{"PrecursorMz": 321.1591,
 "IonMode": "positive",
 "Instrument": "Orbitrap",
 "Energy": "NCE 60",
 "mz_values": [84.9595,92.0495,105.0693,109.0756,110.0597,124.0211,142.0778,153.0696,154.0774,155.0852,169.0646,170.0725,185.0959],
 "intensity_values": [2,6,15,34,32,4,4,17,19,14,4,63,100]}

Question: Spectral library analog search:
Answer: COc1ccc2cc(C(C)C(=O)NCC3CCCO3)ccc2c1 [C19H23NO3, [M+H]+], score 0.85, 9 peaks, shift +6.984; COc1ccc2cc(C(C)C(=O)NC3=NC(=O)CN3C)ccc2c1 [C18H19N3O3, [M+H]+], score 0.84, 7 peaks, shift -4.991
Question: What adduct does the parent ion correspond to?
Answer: [M+H]+
Question: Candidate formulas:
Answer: C15H21ClN6 (+0.6 ppm), C20H20N2O2 (-2.0 ppm), C13H17FN8O (+2.8 ppm), C13H25F4O2P (-3.1 ppm), C9H22F2N4O6 (+3.4 ppm); 17 CHNOPSFCl formulas within 5 ppm
Question: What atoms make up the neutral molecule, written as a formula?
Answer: C20H20N2O2
Question: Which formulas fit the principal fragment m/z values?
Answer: 185.0959 C13H13O+; 170.0725 C12H10O+; 109.0756 C6H9N2+
Question: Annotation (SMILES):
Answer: COc1ccc2cc(C(C)C(=O)NCc3ccccn3)ccc2c1
